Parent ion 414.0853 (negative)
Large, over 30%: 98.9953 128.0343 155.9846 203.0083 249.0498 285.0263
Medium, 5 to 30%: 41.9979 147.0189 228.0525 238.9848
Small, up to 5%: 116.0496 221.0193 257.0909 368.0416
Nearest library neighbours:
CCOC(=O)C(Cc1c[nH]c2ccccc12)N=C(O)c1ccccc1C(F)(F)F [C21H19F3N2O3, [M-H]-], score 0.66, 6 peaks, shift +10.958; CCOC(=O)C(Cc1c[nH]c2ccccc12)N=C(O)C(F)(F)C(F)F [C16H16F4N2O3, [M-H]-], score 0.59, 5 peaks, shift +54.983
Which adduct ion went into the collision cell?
[M-H]-
State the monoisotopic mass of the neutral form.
415.0935
Molecular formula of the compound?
C20H18ClN3O5
What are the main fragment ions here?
285.0263 C11H10ClN2O5-, 249.0498 C11H9N2O5-, 238.9848 C9H4ClN2O4-, 203.0083 C9H3N2O4-, 155.9846 C6H3ClNO2-, 147.0189 C7H3N2O2-, 128.0343 C5H6NO3-, 41.9979 CNO-
Any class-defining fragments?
41.9979 = cyanate
Predicted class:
Benzenoids > Benzene and substituted derivatives > Benzoic acids and derivatives
Functional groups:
ester; amide; nitro; benzene ring; indole; aryl chloride
Suggested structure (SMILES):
CCOC(=O)C(Cc1c[nH]c2ccccc12)NC(=O)c1ccc([N+](=O)[O-])cc1Cl
Which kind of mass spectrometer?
Orbitrap ID-X
Which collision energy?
NCE 20
